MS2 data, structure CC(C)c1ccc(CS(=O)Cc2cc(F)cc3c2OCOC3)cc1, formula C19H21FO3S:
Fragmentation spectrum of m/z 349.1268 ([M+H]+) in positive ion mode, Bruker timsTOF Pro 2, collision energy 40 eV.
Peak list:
low abundance (<5%): m/z 109.044 118.080 131.088 153.053
less abundant (5-30%): m/z 83.028 105.069 105.072 119.089 137.038 137.042
abundant (>30%): m/z 133.102
